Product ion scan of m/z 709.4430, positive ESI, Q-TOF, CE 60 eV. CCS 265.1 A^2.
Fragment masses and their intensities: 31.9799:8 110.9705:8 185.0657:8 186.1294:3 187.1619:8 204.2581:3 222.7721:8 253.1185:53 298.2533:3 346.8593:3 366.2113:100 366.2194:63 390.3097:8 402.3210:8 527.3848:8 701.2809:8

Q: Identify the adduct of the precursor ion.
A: [2M+Na]+
Q: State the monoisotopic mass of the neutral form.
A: 343.2260
Q: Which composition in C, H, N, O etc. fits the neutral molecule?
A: C20H29N3O2
Q: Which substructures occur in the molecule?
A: amide; pyridine
Q: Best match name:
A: 4-(2-cyclohexylacetamido)-N-(pyridin-4-yl)cyclohexane-1-carboxamide
Q: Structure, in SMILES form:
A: O=C(CC1CCCCC1)NC1CCC(C(=O)Nc2ccncc2)CC1
